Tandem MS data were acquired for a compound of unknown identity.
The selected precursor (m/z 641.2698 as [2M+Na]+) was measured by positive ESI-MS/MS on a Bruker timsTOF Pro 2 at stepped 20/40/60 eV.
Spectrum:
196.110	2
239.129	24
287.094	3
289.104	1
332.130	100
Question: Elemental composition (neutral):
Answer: C16H23NO3S
Question: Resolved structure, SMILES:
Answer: C(C)(NC(=O)CS(=O)CCO)c1ccc2c(c1)CCCC2
